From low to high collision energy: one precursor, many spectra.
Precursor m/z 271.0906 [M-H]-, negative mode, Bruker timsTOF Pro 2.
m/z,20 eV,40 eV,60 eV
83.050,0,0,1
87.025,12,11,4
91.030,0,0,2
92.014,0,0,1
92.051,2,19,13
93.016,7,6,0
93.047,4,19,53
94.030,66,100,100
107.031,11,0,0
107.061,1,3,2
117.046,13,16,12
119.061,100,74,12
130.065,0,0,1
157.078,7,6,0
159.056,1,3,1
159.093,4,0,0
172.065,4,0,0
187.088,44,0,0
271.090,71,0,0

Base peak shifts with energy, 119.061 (C7H7N2-) first, then 94.030 (C5H4NO-) at the top of the ramp.
Top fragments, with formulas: 187.088 C11H11N2O-; 119.061 C7H7N2-; 117.046 C7H5N2-; 107.031 C4H5F2O-; 94.030 C5H4NO-; 87.025 C4H4FO-. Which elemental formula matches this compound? C12H14F2N2O3. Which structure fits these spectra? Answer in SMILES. CC1(C(F)F)CN(c2ncccc2C(=O)O)CCO1.
